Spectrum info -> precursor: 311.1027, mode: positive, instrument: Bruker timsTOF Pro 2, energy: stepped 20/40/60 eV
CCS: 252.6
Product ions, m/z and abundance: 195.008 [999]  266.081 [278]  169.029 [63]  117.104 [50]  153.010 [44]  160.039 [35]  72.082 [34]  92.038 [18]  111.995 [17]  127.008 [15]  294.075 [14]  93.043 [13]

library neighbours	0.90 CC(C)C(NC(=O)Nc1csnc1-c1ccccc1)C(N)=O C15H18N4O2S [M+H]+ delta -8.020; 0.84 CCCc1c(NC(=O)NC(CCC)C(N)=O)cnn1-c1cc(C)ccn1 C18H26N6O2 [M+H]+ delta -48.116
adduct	[M+H]+
neutral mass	310.0945
formula	C12H15ClN6O2
fragments	266.081 C11H13ClN5O+, 195.008 C7H4ClN4O+, 117.104 C5H13N2O+, 72.082 C4H10N+
neutral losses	CH3NO (formamide (or NH3 + CO)) to 266.081
rdbe	8
groups	amide; urea; pyridine; aryl chloride
name	(2R)-2-[({7-chloro-[1,2,4]triazolo[1,5-a]pyridin-2-yl}carbamoyl)amino]-3-methylbutanamide
smiles	CC(C)C(NC(=O)Nc1nc2cc(Cl)ccn2n1)C(N)=O
